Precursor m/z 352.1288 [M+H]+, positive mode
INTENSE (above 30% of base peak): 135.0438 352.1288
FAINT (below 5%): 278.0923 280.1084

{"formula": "C19H17N3O4", "precursor_ion": "C19H18N3O4+", "fragments": "135.0438 C8H7O2+", "smiles": "CCOC(=O)c1nc(NCc2ccc3c(c2)OCO3)c2ccccc2n1", "name": "ETHYL 4-{[(2H-1,3-BENZODIOXOL-5-YL)METHYL]AMINO}QUINAZOLINE-2-CARBOXYLATE", "instrument": "Orbitrap ID-X", "collision_energy": "NCE 20"}
